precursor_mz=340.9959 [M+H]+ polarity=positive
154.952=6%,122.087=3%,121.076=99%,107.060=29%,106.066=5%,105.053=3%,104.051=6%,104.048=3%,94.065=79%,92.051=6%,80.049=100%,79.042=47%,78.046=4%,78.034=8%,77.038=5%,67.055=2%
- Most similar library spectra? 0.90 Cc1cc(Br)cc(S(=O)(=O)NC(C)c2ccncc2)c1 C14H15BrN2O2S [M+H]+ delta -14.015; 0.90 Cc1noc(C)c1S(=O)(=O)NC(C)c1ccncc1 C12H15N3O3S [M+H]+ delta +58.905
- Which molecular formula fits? C13H13BrN2O2S
- Identify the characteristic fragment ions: 77.038 = phenyl
- Structure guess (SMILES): CC(NS(=O)(=O)c1ccccc1Br)c1ccncc1
- Which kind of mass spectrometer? Bruker timsTOF Pro 2
- Which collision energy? 60 eV
- Collision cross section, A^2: 168.9
